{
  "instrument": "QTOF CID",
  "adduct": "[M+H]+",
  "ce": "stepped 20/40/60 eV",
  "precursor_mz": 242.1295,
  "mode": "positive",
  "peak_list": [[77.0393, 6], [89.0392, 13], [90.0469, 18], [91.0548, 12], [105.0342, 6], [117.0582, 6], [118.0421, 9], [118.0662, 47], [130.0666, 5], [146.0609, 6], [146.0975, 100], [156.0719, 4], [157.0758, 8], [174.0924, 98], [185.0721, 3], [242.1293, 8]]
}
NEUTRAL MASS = 241.1215
FORMULA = C14H15N3O
GROUPS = amide; benzene ring; pyrazole
SMILES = O=C(c1ccc(Cn2cccn2)cc1)N1CCC1
NAME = 1-{[4-(azetidine-1-carbonyl)phenyl]methyl}-1H-pyrazole
